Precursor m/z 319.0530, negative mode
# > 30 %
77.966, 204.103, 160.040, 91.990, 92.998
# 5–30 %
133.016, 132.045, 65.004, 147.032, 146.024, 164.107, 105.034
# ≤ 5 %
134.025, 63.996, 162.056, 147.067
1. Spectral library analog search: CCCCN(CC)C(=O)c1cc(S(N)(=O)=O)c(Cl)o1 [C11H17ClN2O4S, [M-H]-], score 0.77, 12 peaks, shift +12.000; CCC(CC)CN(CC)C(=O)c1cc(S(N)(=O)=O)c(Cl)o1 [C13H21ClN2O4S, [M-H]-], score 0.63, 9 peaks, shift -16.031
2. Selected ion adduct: [M-H]-
3. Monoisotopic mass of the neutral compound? 320.0598
4. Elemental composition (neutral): C12H17ClN2O4S
5. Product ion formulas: 204.103 C12H14NO2-; 160.040 C9H6NO2-; 77.966 NO2S-
6. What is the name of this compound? 2-chloro-5-(2-ethyl-3-methylpyrrolidine-1-carbonyl)furan-3-sulfonamide
7. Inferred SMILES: CCC1C(C)CCN1C(=O)c1cc(S(N)(=O)=O)c(Cl)o1
8. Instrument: Bruker timsTOF Pro 2
9. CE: 60 eV
10. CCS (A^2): 178.5
